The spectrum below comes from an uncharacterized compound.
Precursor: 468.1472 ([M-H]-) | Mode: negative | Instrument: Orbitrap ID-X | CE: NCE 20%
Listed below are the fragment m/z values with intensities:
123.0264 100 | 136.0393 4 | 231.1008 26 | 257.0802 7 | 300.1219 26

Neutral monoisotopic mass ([M-H]-): 468.1472 + 1.0073 = 469.1545 Da
139 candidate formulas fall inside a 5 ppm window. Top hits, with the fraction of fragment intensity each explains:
C18H24FN7O5S +0.2 ppm, 100%
C15H29Cl2N9O2S +0.6 ppm, 100%
C25H27NO6S -3.1 ppm, 100%
Parsimony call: C25H27NO6S (-3.1 ppm, RDBE 13) beats C18H24FN7O5S, which covers the fragments equally but needs more heteroatom kinds.
Peak-by-peak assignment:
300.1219 C17H18NO4-, loss of C8H8O2S
257.0802 C15H13O4-, loss of C10H13NO2S
231.1008 C14H15O3-, loss of C11H11NO3S
123.0264 C7H7S-, loss of C18H19NO6
Fragmentation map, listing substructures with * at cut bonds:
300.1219 *CC(*)NC(=O)CCc1c(C)c2ccc(OC)c(C)c2oc1=O
257.0802 *C(=O)CCc1c(C)c2ccc(OC)c(C)c2oc1=O
231.1008 *CCc1c(C)c2ccc(OC)c(C)c2oc1=O
123.0264 *SCc1ccccc1
The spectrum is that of EiM07-20368, C25H27NO6S, SMILES COc1ccc2c(C)c(CCC(=O)NC(CSCc3ccccc3)C(=O)O)c(=O)oc2c1C.
